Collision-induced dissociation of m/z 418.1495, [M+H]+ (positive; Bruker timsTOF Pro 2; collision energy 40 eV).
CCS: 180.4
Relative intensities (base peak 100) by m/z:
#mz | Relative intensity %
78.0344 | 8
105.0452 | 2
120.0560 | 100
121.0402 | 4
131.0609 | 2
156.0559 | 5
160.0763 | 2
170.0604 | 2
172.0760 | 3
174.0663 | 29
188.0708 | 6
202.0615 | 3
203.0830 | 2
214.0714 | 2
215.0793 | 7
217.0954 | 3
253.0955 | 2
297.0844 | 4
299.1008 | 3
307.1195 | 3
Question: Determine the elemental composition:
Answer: C20H18F3N5O2
Question: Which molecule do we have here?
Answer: 3-[3-(pyridin-2-yl)-1,2,4-oxadiazol-5-yl]-N-[2-(2,2,2-trifluoroethyl)-2,3-dihydro-1H-isoindol-4-yl]propanamide
Question: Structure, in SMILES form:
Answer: O=C(CCc1nc(-c2ccccn2)no1)Nc1cccc2c1CN(CC(F)(F)F)C2
